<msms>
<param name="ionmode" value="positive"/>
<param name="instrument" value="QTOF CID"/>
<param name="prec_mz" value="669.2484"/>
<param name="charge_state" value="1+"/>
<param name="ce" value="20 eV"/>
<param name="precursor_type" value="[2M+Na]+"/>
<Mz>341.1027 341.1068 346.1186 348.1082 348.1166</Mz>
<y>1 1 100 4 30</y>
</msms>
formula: C17H22ClNO3
